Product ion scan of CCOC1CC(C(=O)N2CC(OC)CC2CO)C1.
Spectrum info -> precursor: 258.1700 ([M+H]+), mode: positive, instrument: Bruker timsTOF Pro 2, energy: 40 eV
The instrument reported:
67.043 [8] C4H5N+; 70.029 [10] C3H4NO+; 71.049 [9] C4H7O+; 80.049 [22] C5H6N+; 81.034 [20] C5H5O+; 82.029 [22] C4H4NO+; 82.065 [100] C5H8N+; 83.049 [14] C5H7O+; 88.040 [8] C3H6NO2+; 98.060 [17] C5H8NO+; 99.045 [11] C5H7O2+; 100.039 [57] C4H6NO2+; 100.076 [30] C5H10NO+; 114.055 [18] C5H8NO2+; 114.092 [28] C6H12NO+; 132.102 [40] C6H14NO2+; 142.087 [91] C7H12NO2+; 154.087 [13] C8H12NO2+; 184.134 [14] C10H18NO2+; 212.129 [13] C11H18NO3+
Collision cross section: 156.6
